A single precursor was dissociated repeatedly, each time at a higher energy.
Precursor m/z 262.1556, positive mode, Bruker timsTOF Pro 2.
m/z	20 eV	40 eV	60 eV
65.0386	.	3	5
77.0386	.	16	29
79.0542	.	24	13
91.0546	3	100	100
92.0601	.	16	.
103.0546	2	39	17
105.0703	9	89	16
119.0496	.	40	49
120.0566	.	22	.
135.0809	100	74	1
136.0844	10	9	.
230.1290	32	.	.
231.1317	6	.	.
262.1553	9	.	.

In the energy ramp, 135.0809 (C9H11O+) starts as the base peak and 91.0546 (C7H7+) ends as it.
1. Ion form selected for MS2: [M+H]+
2. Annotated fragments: 230.1290 C13H16N3O+; 135.0809 C9H11O+; 120.0566 C6H6N3+; 119.0496 C8H7O+; 105.0703 C8H9+; 103.0546 C8H7+; 91.0546 C7H7+; 79.0542 C6H7+
3. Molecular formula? C14H19N3O2
4. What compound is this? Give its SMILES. COCc1ccc(CNc2nnc(C(C)C)o2)cc1
